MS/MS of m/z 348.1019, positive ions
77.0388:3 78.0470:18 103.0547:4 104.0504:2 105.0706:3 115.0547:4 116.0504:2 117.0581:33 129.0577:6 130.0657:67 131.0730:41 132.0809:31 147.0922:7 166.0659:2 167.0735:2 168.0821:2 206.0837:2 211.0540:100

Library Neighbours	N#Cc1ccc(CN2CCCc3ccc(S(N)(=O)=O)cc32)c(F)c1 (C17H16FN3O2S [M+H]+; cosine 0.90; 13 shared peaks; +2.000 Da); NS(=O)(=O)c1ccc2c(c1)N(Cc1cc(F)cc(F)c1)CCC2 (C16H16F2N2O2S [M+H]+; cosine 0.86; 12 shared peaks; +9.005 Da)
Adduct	[M+H]+
Formula	C16H17N3O4S
Fragments	211.0540 C9H11N2O2S+; 131.0730 C9H9N+; 130.0657 C9H8N+
Diagnostic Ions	77.0388 = phenyl
Groups	aniline nitrogen, nitro, sulfonamide, benzene ring
Smiles	NS(=O)(=O)c1ccc2c(c1)N(Cc1ccccc1[N+](=O)[O-])CCC2
Instrument	Bruker timsTOF Pro 2
Collision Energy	60 eV
Ccs	174.0
